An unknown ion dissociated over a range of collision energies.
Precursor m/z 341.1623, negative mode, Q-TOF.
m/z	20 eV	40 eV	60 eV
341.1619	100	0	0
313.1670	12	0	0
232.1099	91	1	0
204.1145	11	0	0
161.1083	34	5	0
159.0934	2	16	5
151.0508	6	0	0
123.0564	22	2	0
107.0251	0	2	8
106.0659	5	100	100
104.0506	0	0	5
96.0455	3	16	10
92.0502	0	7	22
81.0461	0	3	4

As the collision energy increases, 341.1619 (C18H21N4O3-) gives way to 106.0659 (C7H8N-) as the dominant ion.
Question: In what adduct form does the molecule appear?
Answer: [M-H]-
Question: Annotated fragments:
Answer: 313.1670 C17H21N4O2-; 232.1099 C12H14N3O2-; 204.1145 C11H14N3O-; 161.1083 C10H13N2-; 159.0934 C10H11N2-; 123.0564 C6H7N2O-; 106.0659 C7H8N-; 96.0455 C5H6NO-
Question: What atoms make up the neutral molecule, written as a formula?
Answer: C18H22N4O3
Question: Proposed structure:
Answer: Cc1noc(C)c1CNC(=O)C(=O)N1CCN(c2ccccc2)CC1
